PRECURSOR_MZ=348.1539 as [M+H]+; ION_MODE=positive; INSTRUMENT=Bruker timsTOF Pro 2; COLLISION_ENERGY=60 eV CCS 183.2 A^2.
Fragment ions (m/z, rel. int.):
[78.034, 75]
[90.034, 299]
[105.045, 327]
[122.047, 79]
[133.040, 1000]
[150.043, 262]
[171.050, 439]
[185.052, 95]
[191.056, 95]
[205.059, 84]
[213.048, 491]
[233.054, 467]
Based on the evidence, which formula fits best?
C15H20F3N3O3
Identity:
2-ethyl-N-{[2-(2,2,2-trifluoroethoxy)pyridin-4-yl]methyl}morpholine-4-carboxamide
Structural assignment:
c1(CNC(=O)N2CCOC(CC)C2)ccnc(OCC(F)(F)F)c1
